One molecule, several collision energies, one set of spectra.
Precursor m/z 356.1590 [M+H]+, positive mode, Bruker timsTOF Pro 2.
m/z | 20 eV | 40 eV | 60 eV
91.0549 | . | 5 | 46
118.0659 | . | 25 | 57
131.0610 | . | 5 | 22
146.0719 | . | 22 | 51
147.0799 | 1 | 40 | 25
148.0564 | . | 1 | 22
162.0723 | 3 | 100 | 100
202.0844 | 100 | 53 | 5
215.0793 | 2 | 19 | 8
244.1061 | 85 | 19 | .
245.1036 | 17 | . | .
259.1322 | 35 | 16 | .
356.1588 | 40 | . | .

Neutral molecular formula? C17H20F3N3O2
Exam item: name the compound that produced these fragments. N-{[5-(oxan-4-yl)-1,2,4-oxadiazol-3-yl]methyl}-2-(3,3,3-trifluoropropyl)aniline
Give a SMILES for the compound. FC(F)(F)CCc1ccccc1NCc1noc(C2CCOCC2)n1
